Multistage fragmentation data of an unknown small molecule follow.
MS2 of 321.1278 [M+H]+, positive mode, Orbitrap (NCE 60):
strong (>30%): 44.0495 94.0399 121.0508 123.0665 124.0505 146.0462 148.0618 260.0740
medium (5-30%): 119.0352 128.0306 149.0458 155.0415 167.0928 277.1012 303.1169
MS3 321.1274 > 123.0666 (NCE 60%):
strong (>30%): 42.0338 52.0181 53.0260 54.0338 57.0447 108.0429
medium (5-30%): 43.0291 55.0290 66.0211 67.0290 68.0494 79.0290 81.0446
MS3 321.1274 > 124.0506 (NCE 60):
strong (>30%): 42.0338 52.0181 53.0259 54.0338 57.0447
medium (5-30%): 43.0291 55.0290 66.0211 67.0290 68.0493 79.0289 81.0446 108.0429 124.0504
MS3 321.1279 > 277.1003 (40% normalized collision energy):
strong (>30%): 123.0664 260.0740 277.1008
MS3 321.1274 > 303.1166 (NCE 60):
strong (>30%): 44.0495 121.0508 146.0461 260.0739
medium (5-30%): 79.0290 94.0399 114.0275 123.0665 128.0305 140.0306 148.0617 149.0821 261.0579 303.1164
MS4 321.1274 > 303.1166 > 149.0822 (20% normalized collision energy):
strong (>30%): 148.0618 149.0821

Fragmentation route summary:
C14H15F2N6O+ -(C2H4O)-> C12H11F2N6+
C14H15F2N6O+ -(H2O)-> C14H13F2N6+
Question: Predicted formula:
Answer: C14H14F2N6O
Question: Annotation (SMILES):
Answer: Cn1ncc2c(NCCO)nc(Nc3ccc(F)c(F)c3)nc21
